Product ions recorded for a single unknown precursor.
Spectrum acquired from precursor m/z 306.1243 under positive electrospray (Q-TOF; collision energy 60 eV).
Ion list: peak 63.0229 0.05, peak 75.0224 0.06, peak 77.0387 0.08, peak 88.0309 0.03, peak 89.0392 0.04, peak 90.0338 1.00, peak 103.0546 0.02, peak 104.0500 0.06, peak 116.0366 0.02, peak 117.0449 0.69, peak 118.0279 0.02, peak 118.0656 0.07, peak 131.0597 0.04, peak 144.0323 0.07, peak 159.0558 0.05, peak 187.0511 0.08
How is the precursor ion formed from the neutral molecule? [M+H-H2O]+
MS2 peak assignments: 117.0449 C7H5N2+, 90.0338 C6H4N+, 77.0387 C6H5+
Determine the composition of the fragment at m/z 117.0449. C7H5N2+
What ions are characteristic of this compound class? 77.0387 = phenyl
Which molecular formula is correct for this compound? C18H17N3O3
From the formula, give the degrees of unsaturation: 12
Compound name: N-{[2-(hydroxymethyl)phenyl]methyl}-3-(5-methyl-1,2,4-oxadiazol-3-yl)benzamide
Best-matching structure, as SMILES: Cc1nc(-c2cccc(C(=O)NCc3ccccc3CO)c2)no1
